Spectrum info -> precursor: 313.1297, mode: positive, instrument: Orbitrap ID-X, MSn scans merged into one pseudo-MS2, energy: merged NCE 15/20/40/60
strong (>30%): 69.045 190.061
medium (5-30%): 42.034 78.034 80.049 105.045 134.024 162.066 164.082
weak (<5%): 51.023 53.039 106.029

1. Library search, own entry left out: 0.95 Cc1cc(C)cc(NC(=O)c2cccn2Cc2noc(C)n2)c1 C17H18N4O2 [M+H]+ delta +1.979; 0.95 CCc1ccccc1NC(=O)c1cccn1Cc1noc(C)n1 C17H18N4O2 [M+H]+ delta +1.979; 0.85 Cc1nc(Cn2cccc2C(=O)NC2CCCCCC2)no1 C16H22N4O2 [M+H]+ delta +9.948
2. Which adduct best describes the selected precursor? [M+H]+
3. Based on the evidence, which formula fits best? C16H16N4O3
4. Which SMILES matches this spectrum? COc1ccc(NC(=O)c2cccn2Cc2noc(C)n2)cc1
